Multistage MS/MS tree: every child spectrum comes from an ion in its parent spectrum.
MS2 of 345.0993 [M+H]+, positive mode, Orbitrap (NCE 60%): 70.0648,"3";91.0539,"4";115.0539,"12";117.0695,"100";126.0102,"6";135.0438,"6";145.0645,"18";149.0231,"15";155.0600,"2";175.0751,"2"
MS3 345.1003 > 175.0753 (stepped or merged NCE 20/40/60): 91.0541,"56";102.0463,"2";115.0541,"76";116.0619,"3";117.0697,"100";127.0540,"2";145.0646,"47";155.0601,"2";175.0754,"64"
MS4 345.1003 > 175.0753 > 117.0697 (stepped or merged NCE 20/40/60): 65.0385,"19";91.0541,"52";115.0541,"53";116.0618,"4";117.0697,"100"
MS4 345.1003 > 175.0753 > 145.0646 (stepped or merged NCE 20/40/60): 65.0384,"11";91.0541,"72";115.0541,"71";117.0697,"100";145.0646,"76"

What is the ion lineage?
C18H18ClN2O3+ -(C7H7ClN2O)-> C11H11O2+ -(C2H2O2)-> C9H9+
C18H18ClN2O3+ -(C7H7ClN2O)-> C11H11O2+ -(CH2O)-> C10H9O+
formula	C18H17ClN2O3
smiles	c1ccc(Cl)c(NC(=O)N2CCC(c3ccc4c(c3)OCO4)C2)c1
